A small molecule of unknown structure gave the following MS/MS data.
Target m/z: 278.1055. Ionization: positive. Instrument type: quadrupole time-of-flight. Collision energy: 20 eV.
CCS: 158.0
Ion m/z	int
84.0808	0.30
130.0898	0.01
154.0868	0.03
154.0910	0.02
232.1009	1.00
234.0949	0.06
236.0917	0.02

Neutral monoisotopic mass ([M+H]+): 278.1055 - 1.0073 = 277.0982 Da
Mass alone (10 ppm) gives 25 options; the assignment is C11H19NO5S, error -0.6 ppm, RDBE 3.
Top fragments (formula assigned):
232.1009 C10H18NO3S+, loss of formic acid (or H2O + CO) (CH2O2)
84.0808 C5H10N+, loss of C6H10O5S
Fragment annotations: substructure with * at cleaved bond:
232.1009 *C1(C)CCCN1C(=O)CS(=O)(=O)C(C)C
84.0808 *N1CCCC1(*)C
Output: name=2-methyl-1-[2-(propane-2-sulfonyl)acetyl]pyrrolidine-2-carboxylic acid; formula=C11H19NO5S; smiles=CC(C)S(=O)(=O)CC(=O)N1CCCC1(C)C(=O)O
